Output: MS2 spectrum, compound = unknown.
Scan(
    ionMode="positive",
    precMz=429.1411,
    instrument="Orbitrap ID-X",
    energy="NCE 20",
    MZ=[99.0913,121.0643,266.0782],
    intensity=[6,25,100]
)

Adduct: [M+H]+
Fragments: 266.0782 C12H16N3S2+; 121.0643 C8H9O+; 99.0913 C5H11N2+
Formula: C21H24N4O2S2
Groups: methoxy; tertiary amine; urea; benzene ring; piperazine; thiophene; thiazole
Smiles: COc1ccc(CNC(=O)N2CCN(Cc3nc(-c4cccs4)cs3)CC2)cc1
